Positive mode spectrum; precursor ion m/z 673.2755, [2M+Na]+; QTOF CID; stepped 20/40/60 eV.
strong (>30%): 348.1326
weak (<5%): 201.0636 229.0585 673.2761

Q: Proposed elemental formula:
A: C18H19N3O3
Q: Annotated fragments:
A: 348.1326 C18H19N3NaO3+
Q: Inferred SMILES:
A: O=C(NCC(=O)N1CCc2ccccc21)c1noc2c1CCCC2
